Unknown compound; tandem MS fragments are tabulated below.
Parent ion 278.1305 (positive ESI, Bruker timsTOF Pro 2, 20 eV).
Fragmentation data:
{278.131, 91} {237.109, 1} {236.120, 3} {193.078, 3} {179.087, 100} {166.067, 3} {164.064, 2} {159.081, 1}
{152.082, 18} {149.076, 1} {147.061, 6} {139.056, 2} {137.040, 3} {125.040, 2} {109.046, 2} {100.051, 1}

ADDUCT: [M+H]+
FORMULA: C14H16FN3O2
RDBE: 8
GROUPS: methoxy; benzene ring; pyrrolidine; aryl fluoride
SMILES: COc1ccc(C2CCCN2c2nnc(C)o2)cc1F
